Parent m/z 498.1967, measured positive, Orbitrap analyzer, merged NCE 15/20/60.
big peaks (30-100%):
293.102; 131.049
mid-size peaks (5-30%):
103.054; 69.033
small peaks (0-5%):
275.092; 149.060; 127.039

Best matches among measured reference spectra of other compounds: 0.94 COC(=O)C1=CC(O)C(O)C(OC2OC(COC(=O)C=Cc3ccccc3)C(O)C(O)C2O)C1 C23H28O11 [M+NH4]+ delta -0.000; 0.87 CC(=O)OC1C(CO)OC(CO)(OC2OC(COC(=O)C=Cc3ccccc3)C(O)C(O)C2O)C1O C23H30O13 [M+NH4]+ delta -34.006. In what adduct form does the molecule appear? [M+NH4]+. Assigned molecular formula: C23H28O11. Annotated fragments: 293.102 C15H17O6+; 275.092 C15H15O5+; 131.049 C9H7O+; 103.054 C8H7+; 69.033 C4H5O+. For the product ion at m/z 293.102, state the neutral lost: C8H15NO5. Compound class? Fatty acyl glycosides. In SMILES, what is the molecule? COC(=O)C1=CC(O)C(O)C(OC2OC(CO)C(O)C(O)C2OC(=O)C=Cc2ccccc2)C1.
